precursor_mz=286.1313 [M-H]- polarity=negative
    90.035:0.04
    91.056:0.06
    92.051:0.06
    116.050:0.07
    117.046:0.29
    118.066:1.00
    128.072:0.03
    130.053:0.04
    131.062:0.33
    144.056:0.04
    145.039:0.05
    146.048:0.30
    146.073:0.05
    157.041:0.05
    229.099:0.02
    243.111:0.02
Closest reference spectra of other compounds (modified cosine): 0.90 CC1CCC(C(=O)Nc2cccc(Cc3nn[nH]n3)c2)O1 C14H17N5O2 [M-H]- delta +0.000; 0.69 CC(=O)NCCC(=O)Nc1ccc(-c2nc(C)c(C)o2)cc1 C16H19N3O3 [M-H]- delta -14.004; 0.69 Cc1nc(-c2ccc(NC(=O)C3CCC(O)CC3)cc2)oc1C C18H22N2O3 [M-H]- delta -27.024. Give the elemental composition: C14H17N5O2. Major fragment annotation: 118.066 C8H8N-, 116.050 C8H6N-, 91.056 C7H7-. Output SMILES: O1CCCCC1C(=O)Nc1cccc(Cc2nn[nH]n2)c1. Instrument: Bruker timsTOF Pro 2. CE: 60 eV. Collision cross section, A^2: 179.0.
